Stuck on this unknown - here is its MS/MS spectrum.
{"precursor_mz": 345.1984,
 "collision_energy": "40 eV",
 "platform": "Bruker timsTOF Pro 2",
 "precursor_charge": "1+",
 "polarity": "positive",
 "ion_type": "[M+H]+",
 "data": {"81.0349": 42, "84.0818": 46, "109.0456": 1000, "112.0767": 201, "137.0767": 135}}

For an [M+H]+ ion, the uncharged species has mass 345.1984 - 1.0073 = 344.1911 Da.
Elemental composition C20H25FN2O2 (+3.2 ppm, RDBE 9), picked from 39 formulas within 10 ppm.
The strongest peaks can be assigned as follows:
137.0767 C9H10F+, loss of C11H16N2O2
112.0767 C6H10NO+, loss of C14H16FNO
109.0456 C7H6F+, loss of C13H20N2O2; fluorobenzyl
84.0818 C5H10N+, loss of C15H16FNO2; tetrahydropyridinium (piperidine type)
Verdict: 1-[1-(4-fluorophenyl)propyl]-N-[(furan-2-yl)methyl]piperidine-4-carboxamide, formula C20H25FN2O2, SMILES CCC(c1ccc(F)cc1)N1CCC(C(=O)NCc2ccco2)CC1.
